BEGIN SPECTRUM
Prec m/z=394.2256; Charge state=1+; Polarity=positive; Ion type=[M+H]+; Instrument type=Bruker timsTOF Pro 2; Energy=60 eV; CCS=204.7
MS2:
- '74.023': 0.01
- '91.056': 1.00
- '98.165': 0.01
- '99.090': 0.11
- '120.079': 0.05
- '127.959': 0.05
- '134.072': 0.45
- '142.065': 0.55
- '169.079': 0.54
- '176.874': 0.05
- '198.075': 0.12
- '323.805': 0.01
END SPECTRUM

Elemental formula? C19H31N5O2S
Structure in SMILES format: CC(C)(C)c1nnc(NC(=O)CN2CCC(CN3CCCCC3=O)CC2)s1
